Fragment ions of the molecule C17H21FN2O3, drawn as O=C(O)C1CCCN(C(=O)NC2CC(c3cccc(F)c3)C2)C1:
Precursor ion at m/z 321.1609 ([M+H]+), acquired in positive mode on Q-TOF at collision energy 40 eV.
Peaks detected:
{"mz_array": [149.0791,131.0916,128.0605,112.0749,84.0813], "intensity_array": [9.6,18.7,5.2,26.0,100.0], "ann": ["","","C10H8+","C6H10NO+","C5H10N+"]}
CCS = 247.3
